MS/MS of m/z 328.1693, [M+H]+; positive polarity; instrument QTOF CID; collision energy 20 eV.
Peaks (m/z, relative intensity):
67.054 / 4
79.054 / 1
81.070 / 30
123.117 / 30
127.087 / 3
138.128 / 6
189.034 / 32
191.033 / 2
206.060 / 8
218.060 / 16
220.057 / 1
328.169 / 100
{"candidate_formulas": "C15H25N3O3S (+1.1 ppm), C12H26FN3O4S (-2.4 ppm), C16H26NO4P (+6.4 ppm); 35 CHNOPSFCl formulas within 10 ppm", "formula": "C15H25N3O3S", "precursor_ion": "C15H26N3O3S+", "smiles": "COCCn1cc(S(=O)(=O)N2CCCC3CCCCC32)cn1"}
